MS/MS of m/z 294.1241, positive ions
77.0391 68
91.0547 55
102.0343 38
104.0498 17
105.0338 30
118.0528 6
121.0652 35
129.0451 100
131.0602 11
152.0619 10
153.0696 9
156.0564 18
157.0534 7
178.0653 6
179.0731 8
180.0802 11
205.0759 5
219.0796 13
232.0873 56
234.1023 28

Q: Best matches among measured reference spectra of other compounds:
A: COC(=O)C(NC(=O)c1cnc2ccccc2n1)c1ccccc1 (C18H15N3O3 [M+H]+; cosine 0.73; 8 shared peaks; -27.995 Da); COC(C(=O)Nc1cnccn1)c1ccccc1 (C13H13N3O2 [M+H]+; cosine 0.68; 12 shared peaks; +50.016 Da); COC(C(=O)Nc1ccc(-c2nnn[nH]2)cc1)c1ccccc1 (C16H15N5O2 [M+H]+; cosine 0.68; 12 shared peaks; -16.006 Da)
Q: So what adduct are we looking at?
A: [M+H]+
Q: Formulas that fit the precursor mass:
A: C17H15N3O2 (+1.4 ppm), C12H18F3N3S (-1.8 ppm), C9H19F4N3OS (-5.7 ppm), C11H17F2N3O4 (-6.4 ppm), C10H12FN9O (+6.6 ppm); 27 CHNOPSFCl formulas within 10 ppm
Q: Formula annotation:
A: C17H15N3O2
Q: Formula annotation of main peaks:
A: 232.0873 C15H10N3+, 129.0451 C8H5N2+, 77.0391 C6H5+
Q: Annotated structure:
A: COC(C(=O)Nc1ccc2nccnc2c1)c1ccccc1
Q: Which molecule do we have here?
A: 2-methoxy-2-phenyl-N-(quinoxalin-6-yl)acetamide
Q: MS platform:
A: Bruker timsTOF Pro 2
Q: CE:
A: 60 eV
Q: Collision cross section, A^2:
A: 175.2
